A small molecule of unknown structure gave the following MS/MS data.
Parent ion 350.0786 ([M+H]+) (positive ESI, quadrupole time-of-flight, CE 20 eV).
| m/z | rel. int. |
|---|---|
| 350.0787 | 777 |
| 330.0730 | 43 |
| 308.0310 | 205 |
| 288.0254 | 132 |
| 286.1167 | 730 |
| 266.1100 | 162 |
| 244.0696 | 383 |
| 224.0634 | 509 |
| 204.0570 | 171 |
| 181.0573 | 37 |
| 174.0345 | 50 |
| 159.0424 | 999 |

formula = C13H14F3N3O3S
groups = sulfone; benzene ring; trifluoromethyl
smiles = CCCn1c(O)nnc1S(=O)(=O)Cc1ccccc1C(F)(F)F
